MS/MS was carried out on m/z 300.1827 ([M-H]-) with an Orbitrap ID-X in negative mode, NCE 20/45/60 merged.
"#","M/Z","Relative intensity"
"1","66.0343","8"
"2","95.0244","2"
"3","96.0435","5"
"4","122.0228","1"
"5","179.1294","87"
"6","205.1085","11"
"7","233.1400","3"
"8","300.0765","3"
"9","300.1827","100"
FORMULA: C16H23N5O
PRECURSOR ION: C16H22N5O-
FRAGMENTS: 205.1085 C10H13N4O-; 179.1294 C9H15N4-; 96.0435 C3H4N4-; 66.0343 C4H4N-
RDBE: 8
GROUPS: amide
SMILES: CC(C(=O)Nc1n[nH]c(CCC2CCCC2)n1)n1cccc1
